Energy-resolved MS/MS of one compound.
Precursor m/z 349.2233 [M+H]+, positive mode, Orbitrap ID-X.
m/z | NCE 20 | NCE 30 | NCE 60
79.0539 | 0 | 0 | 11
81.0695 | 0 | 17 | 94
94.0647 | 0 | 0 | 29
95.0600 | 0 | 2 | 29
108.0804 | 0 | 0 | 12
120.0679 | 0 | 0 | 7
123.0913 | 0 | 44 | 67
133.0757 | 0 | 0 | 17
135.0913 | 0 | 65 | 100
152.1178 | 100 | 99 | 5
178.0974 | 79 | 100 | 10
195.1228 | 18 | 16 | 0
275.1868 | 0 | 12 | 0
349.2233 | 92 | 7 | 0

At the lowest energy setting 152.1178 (C8H14N3+) is the base peak; at the highest, 135.0913 (C8H11N2+) is.
1. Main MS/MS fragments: 275.1868 C15H23N4O+; 195.1228 C9H15N4O+; 178.0974 C9H12N3O+; 152.1178 C8H14N3+; 135.0913 C8H11N2+; 133.0757 C8H9N2+; 123.0913 C7H11N2+; 108.0804 C7H10N+
2. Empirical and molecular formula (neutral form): C18H28N4O3
3. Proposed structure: CCOC(=O)C1CCC(NC(=O)N2CCC(c3cnn(C)c3)C2)CC1
